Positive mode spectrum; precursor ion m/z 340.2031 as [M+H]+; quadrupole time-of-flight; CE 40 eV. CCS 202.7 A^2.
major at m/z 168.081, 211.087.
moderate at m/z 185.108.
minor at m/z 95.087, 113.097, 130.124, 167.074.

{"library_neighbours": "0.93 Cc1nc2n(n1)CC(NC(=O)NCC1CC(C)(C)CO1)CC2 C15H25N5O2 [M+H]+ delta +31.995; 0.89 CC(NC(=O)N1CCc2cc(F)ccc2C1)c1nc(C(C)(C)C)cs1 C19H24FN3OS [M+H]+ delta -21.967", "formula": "C20H25N3O2", "precursor_ion": "C20H26N3O2+", "fragments": "211.087 C13H11N2O+, 185.108 C12H13N2+, 168.081 C12H10N+, 130.124 C7H16NO+, 95.087 C7H11+", "smiles": "O=C(NCCC1CCCCO1)NCc1ccc(-c2cccnc2)cc1", "name": "3-[2-(oxan-2-yl)ethyl]-1-{[4-(pyridin-3-yl)phenyl]methyl}urea"}
